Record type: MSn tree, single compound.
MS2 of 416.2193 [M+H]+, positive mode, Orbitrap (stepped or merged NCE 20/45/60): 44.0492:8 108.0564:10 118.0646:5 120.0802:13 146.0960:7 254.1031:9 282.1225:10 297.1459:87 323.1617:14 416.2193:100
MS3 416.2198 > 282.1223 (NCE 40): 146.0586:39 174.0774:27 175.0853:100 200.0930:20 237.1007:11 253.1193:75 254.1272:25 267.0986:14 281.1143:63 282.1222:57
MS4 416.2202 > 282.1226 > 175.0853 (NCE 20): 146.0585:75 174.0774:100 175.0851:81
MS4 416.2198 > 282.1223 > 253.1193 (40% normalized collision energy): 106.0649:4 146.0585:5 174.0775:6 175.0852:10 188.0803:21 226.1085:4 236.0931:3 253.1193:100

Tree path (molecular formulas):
C23H26N7O+ -(C9H12N)-> C14H14N6O+ -(C6H5NO)-> C8H9N5+
C23H26N7O+ -(C9H12N)-> C14H14N6O+ -(CHO)-> C13H13N6+
Composition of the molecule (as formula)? C23H25N7O. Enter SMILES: COc1ccc(Nc2nc(N3CCN(c4ccccc4)CC3)c3cnn(C)c3n2)cc1.
